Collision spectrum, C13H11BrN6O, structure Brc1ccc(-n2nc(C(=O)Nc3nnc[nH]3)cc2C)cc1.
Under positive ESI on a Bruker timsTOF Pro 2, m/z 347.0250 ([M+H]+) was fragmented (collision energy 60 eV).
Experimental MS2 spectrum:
large	88.031	111.030	115.042	117.058	129.058	130.066	143.037	156.067	157.076	158.084	183.055	184.063
medium	77.039	89.039	90.047	114.034	154.949	155.062
CCS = 173.3
